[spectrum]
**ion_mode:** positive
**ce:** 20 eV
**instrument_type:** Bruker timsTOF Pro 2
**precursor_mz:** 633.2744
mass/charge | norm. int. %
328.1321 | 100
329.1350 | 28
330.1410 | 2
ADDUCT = [2M+Na]+
FORMULA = C20H19NO2
